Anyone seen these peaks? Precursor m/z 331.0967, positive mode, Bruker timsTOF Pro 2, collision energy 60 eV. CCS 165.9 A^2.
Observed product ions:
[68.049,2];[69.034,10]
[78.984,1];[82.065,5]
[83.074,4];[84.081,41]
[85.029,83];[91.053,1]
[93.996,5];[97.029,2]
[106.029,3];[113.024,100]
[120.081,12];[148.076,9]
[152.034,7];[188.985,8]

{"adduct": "[M+H]+", "neutral_mass": "330.0886", "precursor_ion": "C13H19N2O6S+", "formula": "C13H18N2O6S", "groups": "ester, amide, methoxy, sulfonamide, piperidine, furan", "name": "methyl 5-{[2-(methylcarbamoyl)piperidin-1-yl]sulfonyl}furan-2-carboxylate", "smiles": "CNC(=O)C1CCCCN1S(=O)(=O)c1ccc(C(=O)OC)o1"}
